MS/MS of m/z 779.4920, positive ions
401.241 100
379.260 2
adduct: [2M+Na]+
formula: C21H34N2O4
precursor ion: C42H68N4NaO8+
instrument: Bruker timsTOF Pro 2
collision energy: 20/40/60 eV combined
ccs: 276.0
